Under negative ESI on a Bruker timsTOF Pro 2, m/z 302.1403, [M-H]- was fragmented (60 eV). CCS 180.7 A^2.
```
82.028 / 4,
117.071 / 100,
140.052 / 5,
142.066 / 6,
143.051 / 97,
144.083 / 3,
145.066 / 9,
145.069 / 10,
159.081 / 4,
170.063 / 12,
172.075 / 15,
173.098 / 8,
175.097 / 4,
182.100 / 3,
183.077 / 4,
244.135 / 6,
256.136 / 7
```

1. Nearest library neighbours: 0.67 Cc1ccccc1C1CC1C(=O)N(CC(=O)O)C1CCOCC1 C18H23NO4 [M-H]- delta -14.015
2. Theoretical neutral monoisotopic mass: 303.1471
3. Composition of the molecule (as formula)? C17H21NO4
4. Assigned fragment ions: 256.136 C16H18NO2-, 170.063 C11H8NO-, 145.066 C10H9O-, 143.051 C10H7O-, 117.071 C9H9-
5. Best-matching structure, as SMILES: O=C(O)CN(C(=O)c1ccc2c(c1)CCC2)C1CCOCC1
